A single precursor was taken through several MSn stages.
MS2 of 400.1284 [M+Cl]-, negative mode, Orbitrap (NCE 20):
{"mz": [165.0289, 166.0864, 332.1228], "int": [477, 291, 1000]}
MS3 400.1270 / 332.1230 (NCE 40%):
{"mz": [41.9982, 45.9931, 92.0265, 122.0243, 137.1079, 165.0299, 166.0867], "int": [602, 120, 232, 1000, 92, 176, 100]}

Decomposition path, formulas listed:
C17H23ClN3O6-, minus CH5ClO gives C16H18N3O5-
- Neutral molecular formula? C17H23N3O6
- Connectivity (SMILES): COC(=O)C(CC(C)C)NC(=O)CCNC(=O)c1ccc([N+](=O)[O-])cc1
